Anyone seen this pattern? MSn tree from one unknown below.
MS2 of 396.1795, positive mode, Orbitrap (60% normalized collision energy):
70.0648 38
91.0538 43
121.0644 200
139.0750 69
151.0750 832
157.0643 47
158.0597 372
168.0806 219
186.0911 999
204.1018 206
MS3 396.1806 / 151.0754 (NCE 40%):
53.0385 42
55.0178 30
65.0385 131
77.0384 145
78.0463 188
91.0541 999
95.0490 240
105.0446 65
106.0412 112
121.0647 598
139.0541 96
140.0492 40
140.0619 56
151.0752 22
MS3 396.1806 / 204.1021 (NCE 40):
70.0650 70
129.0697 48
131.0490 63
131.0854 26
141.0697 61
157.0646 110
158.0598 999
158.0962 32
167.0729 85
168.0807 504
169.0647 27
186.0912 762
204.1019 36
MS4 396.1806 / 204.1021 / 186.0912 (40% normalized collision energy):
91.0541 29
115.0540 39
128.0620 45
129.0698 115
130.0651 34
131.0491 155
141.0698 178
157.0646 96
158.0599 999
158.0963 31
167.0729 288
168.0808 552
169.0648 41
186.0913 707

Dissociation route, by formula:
C23H26NO5+, minus C14H15NO3 gives C9H11O2+
C23H26NO5+, minus C11H12O3 gives C12H14NO2+, minus H2O gives C12H12NO+
1. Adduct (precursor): [M+H]+
2. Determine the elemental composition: C23H25NO5
3. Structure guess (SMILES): COc1ccc(CCC(=O)N2CCCC3(C2)OC(=O)c2ccccc23)c(OC)c1
